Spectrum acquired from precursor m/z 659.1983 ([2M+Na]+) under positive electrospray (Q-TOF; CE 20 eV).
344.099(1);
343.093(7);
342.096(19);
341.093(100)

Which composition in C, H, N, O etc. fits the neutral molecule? C16H18N2O3S.
